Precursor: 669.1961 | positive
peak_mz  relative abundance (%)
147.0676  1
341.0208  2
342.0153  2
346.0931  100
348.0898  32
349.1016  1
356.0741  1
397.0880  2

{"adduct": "[2M+Na]+", "formula": "C15H18ClN3O3", "precursor_ion": "C30H36Cl2N6NaO6+", "smiles": "CC(=O)NCCNC(=O)C1CC(=O)N(c2cccc(Cl)c2)C1", "instrument": "Bruker timsTOF Pro 2", "collision_energy": "40 eV", "ccs": "238.4"}
